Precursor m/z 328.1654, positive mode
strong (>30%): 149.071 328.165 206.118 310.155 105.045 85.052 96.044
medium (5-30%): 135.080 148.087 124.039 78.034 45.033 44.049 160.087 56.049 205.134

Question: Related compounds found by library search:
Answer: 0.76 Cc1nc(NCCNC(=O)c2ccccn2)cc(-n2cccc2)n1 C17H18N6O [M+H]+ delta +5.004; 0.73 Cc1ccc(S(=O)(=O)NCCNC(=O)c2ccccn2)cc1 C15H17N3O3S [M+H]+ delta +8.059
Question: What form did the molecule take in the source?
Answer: [M+H]+
Question: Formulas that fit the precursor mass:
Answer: C18H21N3O3 (-0.5 ppm), C11H27ClN5O2P (-3.0 ppm), C13H21F4N3O2 (+3.5 ppm); 18 CHNOPSFCl formulas within 5 ppm
Question: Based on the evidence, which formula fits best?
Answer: C18H21N3O3
Question: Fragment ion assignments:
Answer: 310.155 C18H20N3O2+; 206.118 C12H16NO2+; 149.071 C8H9N2O+
Question: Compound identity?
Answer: N-(2-{[(3,4-dimethylphenoxy)acetyl]amino}ethyl)pyridine-2-carboxamide
Question: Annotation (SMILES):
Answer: c1cccnc1C(=O)NCCNC(=O)COc1ccc(C)c(C)c1
Question: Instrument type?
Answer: Orbitrap ID-X, MSn scans merged into one pseudo-MS2
Question: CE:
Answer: merged NCE 20/30/40/60
